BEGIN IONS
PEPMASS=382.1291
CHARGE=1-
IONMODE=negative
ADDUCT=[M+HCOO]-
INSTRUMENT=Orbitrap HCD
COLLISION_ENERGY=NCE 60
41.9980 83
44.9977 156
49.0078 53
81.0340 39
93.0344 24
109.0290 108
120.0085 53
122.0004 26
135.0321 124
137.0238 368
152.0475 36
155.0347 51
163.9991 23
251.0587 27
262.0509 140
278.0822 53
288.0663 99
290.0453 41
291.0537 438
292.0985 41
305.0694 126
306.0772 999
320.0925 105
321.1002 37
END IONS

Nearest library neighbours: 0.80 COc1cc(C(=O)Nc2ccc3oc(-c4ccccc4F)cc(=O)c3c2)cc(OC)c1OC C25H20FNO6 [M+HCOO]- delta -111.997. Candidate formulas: C20H19NO4 (-1.5 ppm), C9H21F2N3O8 (+3.6 ppm), C11H18F3N7S (+3.7 ppm); 30 CHNOPSFCl formulas within 5 ppm. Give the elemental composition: C20H19NO4. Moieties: amide, methoxy, benzene ring. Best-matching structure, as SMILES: COc1cc(C(=O)Nc2ccc3ccccc3c2)cc(OC)c1OC.
